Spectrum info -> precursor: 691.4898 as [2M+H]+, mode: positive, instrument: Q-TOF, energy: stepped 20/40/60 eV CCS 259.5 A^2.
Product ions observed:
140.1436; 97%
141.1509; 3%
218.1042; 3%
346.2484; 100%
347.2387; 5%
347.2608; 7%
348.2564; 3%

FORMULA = C20H31N3O2
PRECURSOR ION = C40H63N6O4+
RDBE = 7
SMILES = C1CCCCN1C(C(=O)NCc1cccc(C(=O)N(C)C)c1)C(C)C
